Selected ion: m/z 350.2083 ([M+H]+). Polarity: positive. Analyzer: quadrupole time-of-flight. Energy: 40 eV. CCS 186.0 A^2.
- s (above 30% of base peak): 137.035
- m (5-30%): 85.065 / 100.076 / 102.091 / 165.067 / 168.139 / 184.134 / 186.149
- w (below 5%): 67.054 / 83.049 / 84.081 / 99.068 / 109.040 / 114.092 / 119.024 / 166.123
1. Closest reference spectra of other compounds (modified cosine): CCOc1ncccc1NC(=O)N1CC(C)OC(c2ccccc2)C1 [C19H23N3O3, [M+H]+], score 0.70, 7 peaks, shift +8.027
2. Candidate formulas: C18H27N3O4 (+2.5 ppm), C19H28FN3S (+6.4 ppm), C9H26F3N9S (+7.5 ppm), C16H26F3N3O2 (+9.5 ppm); 29 CHNOPSFCl formulas within 10 ppm
3. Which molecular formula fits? C18H27N3O4
4. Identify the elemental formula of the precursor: C18H28N3O4+
5. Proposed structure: CCOc1ncccc1NC(=O)N(CC1CCCO1)CC1CCCO1
6. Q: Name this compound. 1-(2-ethoxypyridin-3-yl)-3,3-bis[(oxolan-2-yl)methyl]urea
